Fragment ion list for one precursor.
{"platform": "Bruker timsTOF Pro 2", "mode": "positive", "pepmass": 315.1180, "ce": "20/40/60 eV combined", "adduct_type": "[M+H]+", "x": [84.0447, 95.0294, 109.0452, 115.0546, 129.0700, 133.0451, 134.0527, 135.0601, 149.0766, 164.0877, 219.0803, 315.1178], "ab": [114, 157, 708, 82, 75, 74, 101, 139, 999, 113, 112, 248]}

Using [M+H]+, the arithmetic 315.1180 - 1.0073 gives 314.1107 Da for M.
Elemental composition C14H19FN2O3S (+2.2 ppm, RDBE 6), picked from 51 formulas within 10 ppm.
Given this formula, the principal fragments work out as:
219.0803 C8H15N2O3S+, loss of C6H5F
164.0877 C10H11FN+, loss of C4H9NO3S
149.0766 C10H10F+, loss of C4H10N2O3S
135.0601 C9H8F+, loss of C5H12N2O3S
134.0527 C9H7F+, loss of C5H13N2O3S
115.0546 C9H7+, loss of C5H13FN2O3S
109.0452 C7H6F+, loss of C7H14N2O3S; fluorobenzyl
95.0294 C6H4F+, loss of C8H16N2O3S
84.0447 C4H6NO+, loss of C10H14FNO2S
Assign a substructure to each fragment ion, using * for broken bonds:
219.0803 *C1CCCN1S(=O)(=O)N1CCOCC1
164.0877 *N1CCCC1c1ccc(F)cc1
149.0766 *CCCC(*)c1ccc(F)cc1
135.0601 *CCC(*)c1ccc(F)cc1
Conclusion: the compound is O=S(=O)(N1CCOCC1)N1CCCC1c1ccc(F)cc1, formula C14H19FN2O3S.
